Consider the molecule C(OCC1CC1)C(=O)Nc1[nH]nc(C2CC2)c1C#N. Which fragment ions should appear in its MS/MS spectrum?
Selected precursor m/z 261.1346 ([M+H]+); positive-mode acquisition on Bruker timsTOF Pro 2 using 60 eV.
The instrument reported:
76.020 (26%), 78.034 (35%), 79.030 (32%), 80.051 (31%) (C5H6N+), 105.046 (29%) (C6H5N2+), 109.051 (24%) (C4H5N4+), 121.052 (100%) (C5H5N4+), 131.035 (38%) (C6H3N4+)
